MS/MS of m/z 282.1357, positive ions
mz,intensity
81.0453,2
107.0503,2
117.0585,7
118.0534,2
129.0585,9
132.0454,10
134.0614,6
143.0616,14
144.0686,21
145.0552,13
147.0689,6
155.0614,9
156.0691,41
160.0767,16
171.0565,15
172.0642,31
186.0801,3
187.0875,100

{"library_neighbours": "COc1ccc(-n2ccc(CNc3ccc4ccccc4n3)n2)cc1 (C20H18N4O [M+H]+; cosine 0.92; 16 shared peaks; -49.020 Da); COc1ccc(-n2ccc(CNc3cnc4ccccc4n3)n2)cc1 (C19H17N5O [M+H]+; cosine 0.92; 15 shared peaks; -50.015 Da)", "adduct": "[M+H]+", "candidate_formulas": "C15H15N5O (+2.7 ppm), C11H23NO5S (-4.5 ppm), C9H17F2N5O3 (-5.4 ppm); 18 CHNOPSFCl formulas within 10 ppm", "formula": "C15H15N5O", "fragments": "187.0875 C11H11N2O+, 172.0642 C8H6N5+, 171.0565 C10H7N2O+, 156.0691 C10H8N2+, 144.0686 C9H8N2+", "smiles": "COc1ccc(-n2ccc(CNc3cnccn3)n2)cc1", "instrument": "Bruker timsTOF Pro 2", "collision_energy": "40 eV", "ccs": "166.2"}
